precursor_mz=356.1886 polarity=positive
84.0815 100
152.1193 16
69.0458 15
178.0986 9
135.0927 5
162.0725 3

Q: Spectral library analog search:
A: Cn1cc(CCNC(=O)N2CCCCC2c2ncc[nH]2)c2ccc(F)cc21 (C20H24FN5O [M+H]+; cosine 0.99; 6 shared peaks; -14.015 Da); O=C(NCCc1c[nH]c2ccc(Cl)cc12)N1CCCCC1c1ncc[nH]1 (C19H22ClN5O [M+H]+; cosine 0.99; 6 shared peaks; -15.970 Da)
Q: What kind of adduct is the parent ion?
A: [M+H]+
Q: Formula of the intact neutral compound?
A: C19H22FN5O
Q: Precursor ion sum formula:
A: C19H23FN5O+
Q: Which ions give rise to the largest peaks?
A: 178.0986 C9H12N3O+, 162.0725 C10H9FN+, 84.0815 C5H10N+, 69.0458 C3H5N2+
Q: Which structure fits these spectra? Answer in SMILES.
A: c12cc(F)ccc1c(CCNC(=O)N1CCCCC1c1ncc[nH]1)c[nH]2
Q: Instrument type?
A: Bruker timsTOF Pro 2
Q: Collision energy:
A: 40 eV
Q: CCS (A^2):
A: 178.1
